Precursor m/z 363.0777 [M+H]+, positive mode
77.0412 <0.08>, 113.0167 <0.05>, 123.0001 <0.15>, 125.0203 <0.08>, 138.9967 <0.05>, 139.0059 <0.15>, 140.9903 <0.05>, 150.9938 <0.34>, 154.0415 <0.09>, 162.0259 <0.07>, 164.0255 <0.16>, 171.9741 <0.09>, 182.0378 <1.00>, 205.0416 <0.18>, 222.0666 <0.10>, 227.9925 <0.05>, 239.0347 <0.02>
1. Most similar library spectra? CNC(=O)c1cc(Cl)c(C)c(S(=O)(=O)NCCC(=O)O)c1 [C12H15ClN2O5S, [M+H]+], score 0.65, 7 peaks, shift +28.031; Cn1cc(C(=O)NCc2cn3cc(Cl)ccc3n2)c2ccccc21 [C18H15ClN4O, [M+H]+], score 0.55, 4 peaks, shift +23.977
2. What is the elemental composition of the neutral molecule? C14H19ClN2O5S
3. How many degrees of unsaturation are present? 6
4. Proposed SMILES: CCCC(NS(=O)(=O)c1cc(C(=O)NC)cc(Cl)c1C)C(=O)O
5. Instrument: Bruker timsTOF Pro 2
6. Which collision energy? 40 eV
7. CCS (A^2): 185.0
